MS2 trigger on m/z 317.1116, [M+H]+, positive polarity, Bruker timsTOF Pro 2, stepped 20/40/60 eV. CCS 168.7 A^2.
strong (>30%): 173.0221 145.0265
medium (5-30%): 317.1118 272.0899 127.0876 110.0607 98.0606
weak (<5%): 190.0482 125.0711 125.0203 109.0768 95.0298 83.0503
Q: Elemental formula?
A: C14H15F3N2O3
Q: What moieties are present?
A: amide, alcohol, benzene ring, piperidine, aryl fluoride
Q: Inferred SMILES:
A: NC(=O)C1(O)CCN(C(=O)c2ccc(F)c(C(F)F)c2)CC1
Q: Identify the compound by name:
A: 1-[3-(difluoromethyl)-4-fluorobenzoyl]-4-hydroxypiperidine-4-carboxamide
